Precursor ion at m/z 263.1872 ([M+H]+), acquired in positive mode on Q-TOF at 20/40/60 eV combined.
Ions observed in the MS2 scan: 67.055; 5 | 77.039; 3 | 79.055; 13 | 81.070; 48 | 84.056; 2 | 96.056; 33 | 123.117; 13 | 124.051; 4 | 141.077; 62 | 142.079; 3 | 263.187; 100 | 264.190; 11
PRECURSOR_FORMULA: C14H23N4O+. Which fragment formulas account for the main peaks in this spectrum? 141.077 C5H9N4O+; 123.117 C9H15+; 96.056 C4H6N3+; 81.070 C6H9+; 79.055 C6H7+. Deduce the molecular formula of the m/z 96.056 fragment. C4H6N3+. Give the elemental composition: C14H22N4O. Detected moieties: amide, aniline nitrogen, pyrazole. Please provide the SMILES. CC(NC(=O)Cn1nccc1N)C1CC2CCC1C2.
